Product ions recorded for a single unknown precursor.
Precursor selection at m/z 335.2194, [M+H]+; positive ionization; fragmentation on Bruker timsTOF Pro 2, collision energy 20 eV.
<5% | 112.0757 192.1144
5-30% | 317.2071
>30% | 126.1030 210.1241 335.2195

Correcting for [M+H]+, the parent compound comes out at 335.2194 - 1.0073 = 334.2121 Da.
Note: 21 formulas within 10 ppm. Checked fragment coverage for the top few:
C18H29F3O2 +0.5 ppm, 97%
C16H26N6O2 +1.2 ppm, 100%
C16H34N2OS2 +2.6 ppm, 99%
m/z 192.1144 fits C16H26N6O2 (as C10H14N3O+) and rules out C16H34N2OS2.
Formula C16H26N6O2 matches the most product ion signal (+1.2 ppm, 7 rings plus double bonds).
The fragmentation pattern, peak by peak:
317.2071 C16H25N6O+, loss of water (H2O)
210.1241 C10H16N3O2+, loss of C6H11N3
126.1030 C6H12N3+, loss of C10H15N3O2
Pieces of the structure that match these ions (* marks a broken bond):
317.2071 *C1(Cc2nc(C)no2)CCCN(Cc2nnc(C(C)C)n2C)C1
210.1241 *CN1CCCC(O)(Cc2nc(C)no2)C1
126.1030 *c1nnc(C(C)C)n1C
What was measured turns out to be Cc1noc(CC2(O)CCCN(Cc3nnc(C(C)C)n3C)C2)n1, i.e. C16H26N6O2.
